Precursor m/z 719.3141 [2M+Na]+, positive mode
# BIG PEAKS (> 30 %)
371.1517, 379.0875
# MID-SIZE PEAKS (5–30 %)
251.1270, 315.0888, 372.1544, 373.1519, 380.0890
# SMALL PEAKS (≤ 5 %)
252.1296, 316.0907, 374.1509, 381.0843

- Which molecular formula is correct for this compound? C17H24N4O2S
- Rings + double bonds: 8
- Which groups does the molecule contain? sulfone, pyridine, piperidine, pyrazole
- Predicted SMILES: CC(C)(C)S(=O)(=O)c1ccc(N2CCC(n3cccn3)CC2)cn1
- Which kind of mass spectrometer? Bruker timsTOF Pro 2
- Energy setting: 40 eV
- Collision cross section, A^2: 253.0
